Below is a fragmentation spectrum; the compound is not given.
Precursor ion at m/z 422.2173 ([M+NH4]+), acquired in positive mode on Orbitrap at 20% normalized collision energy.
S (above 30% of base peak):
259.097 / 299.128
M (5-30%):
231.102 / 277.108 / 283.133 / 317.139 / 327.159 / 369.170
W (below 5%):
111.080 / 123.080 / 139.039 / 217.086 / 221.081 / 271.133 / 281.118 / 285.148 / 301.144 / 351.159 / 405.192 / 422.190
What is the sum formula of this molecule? C22H28O7
Functional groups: alcohol; methoxy
2D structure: O1C(C)C(C)(O)C2(C)C1OC(C=CC=CC=Cc1oc(=O)cc(OC)c1C)C2O
Identity: Asteltoxin C
Producer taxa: Pochonia bulbillosa
